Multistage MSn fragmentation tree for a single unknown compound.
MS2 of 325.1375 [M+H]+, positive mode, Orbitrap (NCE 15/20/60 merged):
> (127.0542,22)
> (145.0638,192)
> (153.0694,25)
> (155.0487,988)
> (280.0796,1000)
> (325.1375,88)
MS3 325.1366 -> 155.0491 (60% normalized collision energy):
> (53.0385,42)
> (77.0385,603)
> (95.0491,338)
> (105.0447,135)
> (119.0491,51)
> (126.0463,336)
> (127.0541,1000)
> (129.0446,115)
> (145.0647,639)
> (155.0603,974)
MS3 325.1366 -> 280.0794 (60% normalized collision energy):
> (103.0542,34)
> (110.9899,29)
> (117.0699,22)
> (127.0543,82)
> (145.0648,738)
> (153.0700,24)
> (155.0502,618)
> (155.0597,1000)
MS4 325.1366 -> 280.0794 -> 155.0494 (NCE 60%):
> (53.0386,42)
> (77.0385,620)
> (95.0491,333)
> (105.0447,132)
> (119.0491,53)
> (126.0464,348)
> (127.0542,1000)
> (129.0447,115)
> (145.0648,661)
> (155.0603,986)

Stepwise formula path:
C19H21N2OS+ -(C8H14N2S)-> C11H7O+
C19H21N2OS+ -(C2H7N)-> C17H14NOS+ -(C6H7NS)-> C11H7O+
Q: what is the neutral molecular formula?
C19H20N2OS
Structure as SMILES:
CN(C)C(CNC(=O)c1cccc2ccccc12)c1cccs1
